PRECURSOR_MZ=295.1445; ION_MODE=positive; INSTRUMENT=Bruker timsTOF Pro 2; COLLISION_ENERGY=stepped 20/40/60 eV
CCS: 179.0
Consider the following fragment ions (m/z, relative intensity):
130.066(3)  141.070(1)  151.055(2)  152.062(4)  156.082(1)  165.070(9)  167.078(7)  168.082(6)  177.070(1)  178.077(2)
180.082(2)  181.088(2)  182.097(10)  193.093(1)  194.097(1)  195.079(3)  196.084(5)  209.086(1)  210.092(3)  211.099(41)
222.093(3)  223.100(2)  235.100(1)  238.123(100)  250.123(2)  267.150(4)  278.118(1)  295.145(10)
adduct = [M+H]+
formula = C18H18N2O2
smiles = O=C1NCCC1Nc1cccc(-c2ccc3c(c2)CCO3)c1
